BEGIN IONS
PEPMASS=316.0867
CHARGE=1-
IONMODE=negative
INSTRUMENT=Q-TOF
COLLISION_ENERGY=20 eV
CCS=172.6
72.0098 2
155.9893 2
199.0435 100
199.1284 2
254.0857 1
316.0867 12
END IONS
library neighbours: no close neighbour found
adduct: [M-H]-
neutral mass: 317.0933
candidate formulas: C8H18Cl2FN7O (+1.8 ppm), C13H19NO6S (+2.1 ppm), C9H18F2N3O5P (-3.9 ppm); 55 CHNOPSFCl formulas within 10 ppm
formula: C13H19NO6S
precursor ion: C13H18NO6S-
smiles: CC(C)Oc1ccc(S(=O)(=O)NC(C(=O)O)C(C)O)cc1
